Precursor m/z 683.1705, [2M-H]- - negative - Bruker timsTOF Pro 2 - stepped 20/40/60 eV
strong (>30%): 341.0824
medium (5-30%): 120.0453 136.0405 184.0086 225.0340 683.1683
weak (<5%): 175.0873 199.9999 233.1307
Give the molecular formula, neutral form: C14H18N2O6S
Composition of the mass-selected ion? C28H35N4O12S2-
Major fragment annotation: 225.0340 C9H9N2O3S-; 120.0453 C7H6NO-
Unsaturation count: 7
Annotated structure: CC1(C)CN(S(=O)(=O)c2ccc(C(N)=O)cc2)C(C(=O)O)CO1
